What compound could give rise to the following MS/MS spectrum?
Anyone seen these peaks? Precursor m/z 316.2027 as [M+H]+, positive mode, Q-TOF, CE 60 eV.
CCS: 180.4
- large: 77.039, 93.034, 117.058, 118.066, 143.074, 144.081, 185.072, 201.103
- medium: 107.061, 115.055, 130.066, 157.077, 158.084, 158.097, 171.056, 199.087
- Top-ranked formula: C18H25N3O2
- Give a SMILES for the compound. Cc1c(CNCCC2CCCO2)c(=O)n(-c2ccccc2)n1C
